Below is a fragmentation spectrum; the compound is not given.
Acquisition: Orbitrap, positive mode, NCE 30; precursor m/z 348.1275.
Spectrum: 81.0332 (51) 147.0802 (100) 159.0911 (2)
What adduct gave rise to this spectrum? [M+H]+. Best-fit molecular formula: C19H17N5S. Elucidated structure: c1cnc2nc(C3CCN(c4nc5cnccc5s4)CC3)ccc2c1.
